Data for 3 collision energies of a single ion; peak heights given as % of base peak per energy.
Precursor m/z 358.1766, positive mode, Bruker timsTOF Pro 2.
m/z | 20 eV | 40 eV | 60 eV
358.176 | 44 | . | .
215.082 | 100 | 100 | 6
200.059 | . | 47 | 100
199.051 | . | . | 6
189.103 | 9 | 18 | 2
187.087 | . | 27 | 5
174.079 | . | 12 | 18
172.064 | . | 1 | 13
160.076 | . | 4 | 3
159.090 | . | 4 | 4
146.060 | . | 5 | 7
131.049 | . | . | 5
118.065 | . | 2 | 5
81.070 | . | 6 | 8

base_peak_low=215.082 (C12H11N2O2+); base_peak_high=200.059 (C11H8N2O2+)
Adduct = [M+H]+
Formula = C19H23N3O4
Smiles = COc1ccccc1-c1nn(C)cc1C(=O)NC1CCC(C(=O)O)CC1
Name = 4-[3-(2-methoxyphenyl)-1-methyl-1H-pyrazole-4-amido]cyclohexane-1-carboxylic acid
